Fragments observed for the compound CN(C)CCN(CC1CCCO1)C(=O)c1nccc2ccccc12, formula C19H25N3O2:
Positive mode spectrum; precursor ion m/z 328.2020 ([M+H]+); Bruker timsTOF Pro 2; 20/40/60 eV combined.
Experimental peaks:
mz;Abundance
283.1446;100
128.0504;27
199.0873;26
328.2024;24
155.0612;9
72.0812;5
85.0651;3
183.0923;3
CCS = 179.2
